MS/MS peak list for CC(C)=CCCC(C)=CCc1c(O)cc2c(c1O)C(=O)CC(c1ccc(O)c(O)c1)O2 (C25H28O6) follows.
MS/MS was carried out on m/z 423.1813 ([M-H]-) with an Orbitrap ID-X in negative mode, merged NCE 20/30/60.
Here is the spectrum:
287.1272 / 100
135.0449 / 87
423.1790 / 38
65.0029 / 19
201.1279 / 11
261.1480 / 9
395.1840 / 4
149.9956 / 3
134.0371 / 3
124.0164 / 3
176.0112 / 2
181.0501 / 2
